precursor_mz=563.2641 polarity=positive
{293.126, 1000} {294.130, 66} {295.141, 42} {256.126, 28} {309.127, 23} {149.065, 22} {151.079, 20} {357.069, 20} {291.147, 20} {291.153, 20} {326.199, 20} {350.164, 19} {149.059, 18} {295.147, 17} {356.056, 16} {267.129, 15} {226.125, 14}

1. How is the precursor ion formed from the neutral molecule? [2M+Na]+
2. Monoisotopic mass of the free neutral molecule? 270.1368
3. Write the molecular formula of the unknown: C16H18N2O2
4. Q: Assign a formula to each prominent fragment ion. 293.126 C16H18N2NaO2+
5. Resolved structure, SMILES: c12ccccc1CCN(C(=O)c1ccc(CN)o1)C2C
6. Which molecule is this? 1-[5-(1-methyl-1,2,3,4-tetrahydroisoquinoline-2-carbonyl)furan-2-yl]methanamine
7. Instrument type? Bruker timsTOF Pro 2
8. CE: 40 eV
9. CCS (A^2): 225.6
